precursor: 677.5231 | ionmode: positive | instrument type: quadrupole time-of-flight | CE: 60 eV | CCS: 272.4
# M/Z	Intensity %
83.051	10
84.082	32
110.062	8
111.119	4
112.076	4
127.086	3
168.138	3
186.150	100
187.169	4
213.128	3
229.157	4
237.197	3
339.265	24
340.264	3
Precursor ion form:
[2M+H]+
Exact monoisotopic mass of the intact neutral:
338.2569
Molecular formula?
C19H34N2O3
Exercise: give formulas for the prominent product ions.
339.265 C19H35N2O3+; 186.150 C10H20NO2+; 112.076 C6H10NO+; 111.119 C8H15+; 110.062 C6H8NO+; 84.082 C5H10N+; 83.051 C5H7O+
What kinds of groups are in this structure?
urea, piperidine
Putative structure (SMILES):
CCC1CCCCC1NC(=O)N1CCC(OCC2CCOC2)CC1
